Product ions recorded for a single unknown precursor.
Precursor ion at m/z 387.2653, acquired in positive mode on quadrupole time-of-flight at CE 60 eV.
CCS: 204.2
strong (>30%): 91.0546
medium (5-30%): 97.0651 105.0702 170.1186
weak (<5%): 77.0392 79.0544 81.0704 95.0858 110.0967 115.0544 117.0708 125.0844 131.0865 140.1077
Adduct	[M+H]+
Neutral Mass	386.2569
Precursor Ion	C23H35N2O3+
Formula	C23H34N2O3
Rdbe	8
Groups	amide, tertiary amine, benzene ring, morpholine
Smiles	O=C(CN1CCOC2(CCOCC2)C1)NC(c1ccccc1)C1CCCCC1
